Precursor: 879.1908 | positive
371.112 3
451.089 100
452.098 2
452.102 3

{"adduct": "[2M+Na]+", "formula": "C19H19F3N2O4S", "precursor_ion": "C38H38F6N4NaO8S2+", "smiles": "c1cc(C(=O)Nc2cc(C(F)(F)F)ccc2N2CCOCC2)ccc1S(C)(=O)=O", "instrument": "Bruker timsTOF Pro 2", "collision_energy": "20/40/60 eV combined", "ccs": "282.3"}
